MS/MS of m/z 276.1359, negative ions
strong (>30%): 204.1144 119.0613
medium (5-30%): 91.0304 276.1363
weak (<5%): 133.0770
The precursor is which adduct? [M-H]-. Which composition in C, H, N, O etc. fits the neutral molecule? C14H19N3O3. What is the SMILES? CC(C)N(CCC(=O)O)C(=O)c1ccnc(C2CC2)n1. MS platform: Bruker timsTOF Pro 2. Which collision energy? 20/40/60 eV combined. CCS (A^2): 172.1.
